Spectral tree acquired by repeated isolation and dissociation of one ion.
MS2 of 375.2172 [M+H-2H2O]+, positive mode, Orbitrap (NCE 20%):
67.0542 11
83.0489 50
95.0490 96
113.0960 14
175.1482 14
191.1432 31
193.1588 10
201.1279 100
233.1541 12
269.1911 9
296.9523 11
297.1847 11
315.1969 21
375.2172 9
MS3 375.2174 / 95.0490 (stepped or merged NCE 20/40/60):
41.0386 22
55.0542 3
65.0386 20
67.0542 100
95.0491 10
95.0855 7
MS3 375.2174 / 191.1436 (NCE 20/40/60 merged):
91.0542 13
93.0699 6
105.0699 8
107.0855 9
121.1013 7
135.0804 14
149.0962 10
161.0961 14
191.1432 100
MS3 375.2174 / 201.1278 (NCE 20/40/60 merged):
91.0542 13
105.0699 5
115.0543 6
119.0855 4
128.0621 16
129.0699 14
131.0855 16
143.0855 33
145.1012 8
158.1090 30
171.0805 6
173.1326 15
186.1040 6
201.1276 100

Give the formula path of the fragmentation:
C22H31O5+, minus C16H24O4 gives C6H7O+
C22H31O5+, minus C9H12O4 gives C13H19O+
C22H31O5+, minus C8H14O4 gives C14H17O+
1. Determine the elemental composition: C22H34O7
2. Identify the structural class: Prenol lipids / Triterpenoids
3. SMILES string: C=CC1(C)CC(=O)C2(O)C(C)(O1)C(OC(C)=O)C(O)C1C(C)(C)CCC(O)C12C
4. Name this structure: forskolin
5. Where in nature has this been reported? Plectranthus barbatus
